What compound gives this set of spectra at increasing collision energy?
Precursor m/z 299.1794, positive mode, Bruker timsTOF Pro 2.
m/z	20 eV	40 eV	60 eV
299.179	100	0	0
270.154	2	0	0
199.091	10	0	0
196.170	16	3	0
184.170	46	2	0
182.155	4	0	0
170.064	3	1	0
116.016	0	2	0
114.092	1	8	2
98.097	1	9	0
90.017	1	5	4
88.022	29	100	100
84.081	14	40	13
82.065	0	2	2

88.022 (C3H6NS+) becomes the base peak at high energy, while 299.179 (C15H27N2O2S+) holds that role at low energy.
1. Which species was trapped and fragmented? [M+H]+
2. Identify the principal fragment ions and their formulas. 199.091 C9H15N2OS+, 196.170 C12H22NO+, 184.170 C11H22NO+, 88.022 C3H6NS+, 84.081 C5H10N+
3. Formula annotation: C15H26N2O2S
4. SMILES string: O=C(C1CSCN1)N1CCC(OCC2CCCC2)CC1
5. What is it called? 4-(cyclopentylmethoxy)-1-(1,3-thiazolidine-4-carbonyl)piperidine
